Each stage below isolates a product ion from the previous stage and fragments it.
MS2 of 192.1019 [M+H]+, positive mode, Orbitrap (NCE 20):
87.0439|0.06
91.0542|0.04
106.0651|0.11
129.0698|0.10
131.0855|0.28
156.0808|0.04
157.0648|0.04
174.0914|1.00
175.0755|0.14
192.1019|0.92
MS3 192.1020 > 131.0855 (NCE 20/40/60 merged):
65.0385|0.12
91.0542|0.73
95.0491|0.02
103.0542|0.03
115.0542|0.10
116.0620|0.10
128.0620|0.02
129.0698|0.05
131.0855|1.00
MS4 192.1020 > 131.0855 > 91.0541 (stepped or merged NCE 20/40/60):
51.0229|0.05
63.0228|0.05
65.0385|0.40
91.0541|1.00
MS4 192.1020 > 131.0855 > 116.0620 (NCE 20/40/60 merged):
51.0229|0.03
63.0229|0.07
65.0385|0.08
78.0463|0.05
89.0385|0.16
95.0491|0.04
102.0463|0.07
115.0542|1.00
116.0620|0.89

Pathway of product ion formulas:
C11H14NO2+ -(CH3NO2)-> C10H11+ -(C3H4)-> C7H7+
C11H14NO2+ -(CH3NO2)-> C10H11+ -(CH3)-> C9H8+
Which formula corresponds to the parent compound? C11H13NO2. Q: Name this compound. 2-phenylpyrrolidine-3-carboxylic acid. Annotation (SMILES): O=C(O)C1CCNC1c1ccccc1.
